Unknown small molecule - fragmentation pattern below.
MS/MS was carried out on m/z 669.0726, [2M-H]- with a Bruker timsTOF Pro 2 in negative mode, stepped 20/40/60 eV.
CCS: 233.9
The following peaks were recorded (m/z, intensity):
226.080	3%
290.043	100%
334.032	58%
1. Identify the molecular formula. C13H15ClFNO4S
2. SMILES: O=C(O)CC1CCCCN1S(=O)(=O)c1cc(F)cc(Cl)c1
